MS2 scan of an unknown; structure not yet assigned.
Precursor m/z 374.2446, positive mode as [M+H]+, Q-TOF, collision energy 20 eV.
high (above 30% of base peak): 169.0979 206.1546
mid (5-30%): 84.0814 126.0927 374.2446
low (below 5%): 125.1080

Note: [M+H]+ assumed; M = 374.2446 - 1.0073 = 373.2373 Da.
The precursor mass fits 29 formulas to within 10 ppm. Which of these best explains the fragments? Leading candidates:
C14H31N9OS +0.3 ppm, 100%
C18H32FN3O4 -1.0 ppm, 100%
C21H31N3O3 +2.1 ppm, 100%
C16H32ClN7O +4.4 ppm, 100%
C17H27N9O +9.3 ppm, 100%
C21H31N3O3 and C17H27N9O tie on the fragments. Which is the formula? C21H31N3O3 (+2.1 ppm, RDBE 8).
Assign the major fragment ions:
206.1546 C13H20NO+, loss of C8H12N2O2
169.0979 C8H13N2O2+, loss of C13H19NO
126.0927 C7H12NO+, loss of C14H20N2O2
125.1080 C7H13N2+, loss of C14H19NO3
84.0814 C5H10N+, loss of C16H22N2O3; tetrahydropyridinium (piperidine type)
Bond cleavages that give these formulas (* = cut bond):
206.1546 *N1CCC(Oc2c(C)cccc2C)CC1
169.0979 *C(=O)NC(C)CN1CCCC1=O
126.0927 *C(C)CN1CCCC1=O
84.0814 *C1CCN(*)CC1
We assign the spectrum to 4-(2,6-dimethylphenoxy)-N-[1-(2-oxopyrrolidin-1-yl)propan-2-yl]piperidine-1-carboxamide, formula C21H31N3O3, SMILES Cc1cccc(C)c1OC1CCN(C(=O)NC(C)CN2CCCC2=O)CC1.
